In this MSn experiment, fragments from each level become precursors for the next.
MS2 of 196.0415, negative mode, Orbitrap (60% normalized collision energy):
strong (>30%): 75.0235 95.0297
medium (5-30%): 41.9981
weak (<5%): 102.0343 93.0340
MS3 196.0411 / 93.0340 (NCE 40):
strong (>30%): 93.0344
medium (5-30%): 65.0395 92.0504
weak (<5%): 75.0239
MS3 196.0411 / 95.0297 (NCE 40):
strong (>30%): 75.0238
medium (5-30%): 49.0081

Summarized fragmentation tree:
C9H7FNO3-, minus C3H3NO3 gives C6H4F-
{"adduct": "[M-H]-", "formula": "C9H8FNO3", "smiles": "O=C(O)CNC(=O)c1ccccc1F"}
